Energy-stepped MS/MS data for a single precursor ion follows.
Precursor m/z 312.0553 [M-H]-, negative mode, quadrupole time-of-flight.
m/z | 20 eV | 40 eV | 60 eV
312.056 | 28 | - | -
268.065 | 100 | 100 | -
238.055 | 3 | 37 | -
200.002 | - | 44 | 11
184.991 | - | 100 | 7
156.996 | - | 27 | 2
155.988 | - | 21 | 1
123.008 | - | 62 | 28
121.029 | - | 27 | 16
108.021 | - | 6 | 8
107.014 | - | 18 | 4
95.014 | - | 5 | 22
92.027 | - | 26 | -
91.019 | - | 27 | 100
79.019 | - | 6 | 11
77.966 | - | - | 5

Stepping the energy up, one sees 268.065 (C12H14NO4S-) lose its lead to 91.019 (C6H3O-).
1. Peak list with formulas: 268.065 C12H14NO4S-, 238.055 C11H12NO3S-, 200.002 C7H6NO4S-, 184.991 C7H5O4S-, 156.996 C6H5O3S-, 155.988 C6H4O3S-, 121.029 C7H5O2-, 107.014 C6H3O2-
2. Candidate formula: C13H15NO6S
3. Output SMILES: O=C(O)C1CCCN(S(=O)(=O)c2cccc3c2OCO3)C1
